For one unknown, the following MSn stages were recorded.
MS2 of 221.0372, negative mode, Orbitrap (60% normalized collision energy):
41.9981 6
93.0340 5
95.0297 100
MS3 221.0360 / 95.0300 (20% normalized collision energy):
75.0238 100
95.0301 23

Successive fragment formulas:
C10H6FN2O3-, minus C4H2N2O3 gives C6H4F-
Which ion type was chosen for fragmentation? [M-H]-. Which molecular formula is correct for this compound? C10H7FN2O3. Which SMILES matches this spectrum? c1c(O)c(C(=O)O)nn1-c1ccc(F)cc1.
